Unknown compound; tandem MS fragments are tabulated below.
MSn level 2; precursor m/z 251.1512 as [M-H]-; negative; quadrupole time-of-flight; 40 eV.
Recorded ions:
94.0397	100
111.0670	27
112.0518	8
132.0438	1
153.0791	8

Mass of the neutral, [M-H]- basis: 251.1512 + 1.0073 = 252.1585 Da
Mass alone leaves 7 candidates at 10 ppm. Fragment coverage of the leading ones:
C12H20N4O2 -0.6 ppm, 100%
C7H21ClN8 +2.8 ppm, 6%
C10H25N2O3P -7.1 ppm, 99%
C10H19F3N4 +9.1 ppm, 24%
Taking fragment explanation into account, C12H20N4O2 ranks highest (-0.6 ppm; RDBE 5).
Main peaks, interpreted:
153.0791 C6H9N4O-, loss of C6H10O
111.0670 C4H7N4-, loss of C8H12O2
94.0397 C4H4N3-, loss of C8H15NO2
Record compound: 2-(1-hydroxycyclohexyl)-N-[1-(1H-1,2,4-triazol-3-yl)ethyl]acetamide [C12H20N4O2] O=C(CC1(O)CCCCC1)NC(C)c1nc[nH]n1
